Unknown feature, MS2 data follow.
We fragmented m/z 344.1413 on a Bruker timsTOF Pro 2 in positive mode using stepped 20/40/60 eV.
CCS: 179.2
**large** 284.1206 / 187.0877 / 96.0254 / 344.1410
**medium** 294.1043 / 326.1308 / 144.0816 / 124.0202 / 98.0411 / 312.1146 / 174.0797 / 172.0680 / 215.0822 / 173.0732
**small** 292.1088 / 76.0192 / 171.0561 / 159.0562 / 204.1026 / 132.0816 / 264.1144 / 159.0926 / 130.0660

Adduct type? [M+H]+. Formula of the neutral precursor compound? C18H18FN3O3. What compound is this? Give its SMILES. Fc1cccnc1C(=O)Nc1ccc2c(c1)N(C(=O)COC)CCC2. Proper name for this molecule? 3-fluoro-N-[1-(2-methoxyacetyl)-1,2,3,4-tetrahydroquinolin-7-yl]pyridine-2-carboxamide.
